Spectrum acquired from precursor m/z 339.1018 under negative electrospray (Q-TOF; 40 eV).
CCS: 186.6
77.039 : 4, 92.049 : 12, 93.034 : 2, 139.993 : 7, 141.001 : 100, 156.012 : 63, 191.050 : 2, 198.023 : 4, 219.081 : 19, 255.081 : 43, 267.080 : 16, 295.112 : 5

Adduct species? [M-H]-. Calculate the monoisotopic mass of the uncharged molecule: 340.1093. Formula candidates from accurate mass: C14H22ClFO6 (+0.5 ppm), C15H20N2O5S (-0.6 ppm), C17H22FO2PS (+8.4 ppm), C14H21N4O2PS (-9.4 ppm); 87 CHNOPSFCl formulas within 10 ppm. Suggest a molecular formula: C15H20N2O5S. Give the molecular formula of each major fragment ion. 255.081 C11H15N2O3S-; 156.012 C6H6NO2S-; 141.001 C6H5O2S-. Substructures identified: carboxylic acid, tertiary amine, sulfonamide, benzene ring, morpholine. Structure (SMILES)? c1cc(C(=O)O)ccc1S(=O)(=O)NCC1CN(C2CC2)CCO1.
